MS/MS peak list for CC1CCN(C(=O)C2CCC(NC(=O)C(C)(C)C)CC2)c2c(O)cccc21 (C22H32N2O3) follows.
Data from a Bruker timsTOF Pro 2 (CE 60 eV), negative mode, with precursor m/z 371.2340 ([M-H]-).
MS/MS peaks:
162.093 : 1.00
134.061 : 0.73
160.077 : 0.09
120.045 : 0.06
132.046 : 0.04
158.061 : 0.04
144.045 : 0.03
146.061 : 0.03
Ion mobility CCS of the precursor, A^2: 193.9
